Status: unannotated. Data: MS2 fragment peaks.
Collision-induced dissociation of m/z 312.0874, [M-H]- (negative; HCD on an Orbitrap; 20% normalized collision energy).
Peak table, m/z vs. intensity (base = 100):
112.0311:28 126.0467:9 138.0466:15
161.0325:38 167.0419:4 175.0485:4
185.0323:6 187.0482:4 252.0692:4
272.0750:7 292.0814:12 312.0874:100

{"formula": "C13H11F4N5", "groups": "aniline nitrogen, pyridine, pyrimidine, trifluoromethyl, aryl fluoride", "smiles": "Fc1cncnc1NC1CN(c2cc(C(F)(F)F)ccn2)C1"}
